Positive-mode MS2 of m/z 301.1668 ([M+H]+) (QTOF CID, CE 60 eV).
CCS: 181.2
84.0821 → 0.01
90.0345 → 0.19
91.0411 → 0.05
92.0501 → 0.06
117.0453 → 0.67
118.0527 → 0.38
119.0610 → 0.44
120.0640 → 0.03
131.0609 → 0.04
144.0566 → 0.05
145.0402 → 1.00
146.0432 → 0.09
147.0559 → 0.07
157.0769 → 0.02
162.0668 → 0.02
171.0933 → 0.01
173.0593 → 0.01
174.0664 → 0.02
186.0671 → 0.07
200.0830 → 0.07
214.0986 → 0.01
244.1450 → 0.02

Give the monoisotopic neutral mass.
300.1586
So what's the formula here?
C16H20N4O2
Exercise: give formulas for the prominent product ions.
145.0402 C8H5N2O+; 119.0610 C7H7N2+; 118.0527 C7H6N2+; 117.0453 C7H5N2+; 90.0345 C6H4N+
Structural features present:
amide; lactam; pyridine
Best-matching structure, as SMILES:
CCC1(CC)CNC(=O)C1NC(=O)c1c[nH]c2ncccc12
